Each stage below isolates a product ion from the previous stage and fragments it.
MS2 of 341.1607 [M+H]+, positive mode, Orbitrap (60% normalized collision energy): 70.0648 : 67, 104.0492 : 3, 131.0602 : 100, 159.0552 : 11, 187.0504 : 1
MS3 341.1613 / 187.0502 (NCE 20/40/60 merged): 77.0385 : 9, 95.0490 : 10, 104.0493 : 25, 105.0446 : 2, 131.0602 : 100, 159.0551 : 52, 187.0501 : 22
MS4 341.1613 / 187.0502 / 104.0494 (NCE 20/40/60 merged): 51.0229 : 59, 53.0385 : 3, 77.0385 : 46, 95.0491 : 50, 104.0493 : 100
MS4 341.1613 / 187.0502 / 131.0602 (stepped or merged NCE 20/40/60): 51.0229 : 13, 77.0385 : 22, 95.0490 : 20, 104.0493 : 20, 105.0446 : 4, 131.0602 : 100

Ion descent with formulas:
C18H21N4O3+, minus C8H14N2O gives C10H7N2O2+, minus C3HNO2 gives C7H6N+
C18H21N4O3+, minus C8H14N2O gives C10H7N2O2+, minus C2O2 gives C8H7N2+
formula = C18H20N4O3
smiles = C1CCN(C(=O)Cn2c(=O)cnc3ccccc32)C1C(=O)NC1CC1
